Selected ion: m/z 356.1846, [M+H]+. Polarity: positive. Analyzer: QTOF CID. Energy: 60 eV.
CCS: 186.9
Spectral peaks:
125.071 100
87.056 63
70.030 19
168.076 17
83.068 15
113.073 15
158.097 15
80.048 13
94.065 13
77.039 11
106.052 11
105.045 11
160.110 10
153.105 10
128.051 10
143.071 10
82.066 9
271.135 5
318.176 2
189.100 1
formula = C17H21N7O2
groups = amide, urea, benzene ring, piperidine
smiles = O=C(Cn1nnc(-c2ccccc2)n1)N1CCC(N2CCNC2=O)CC1
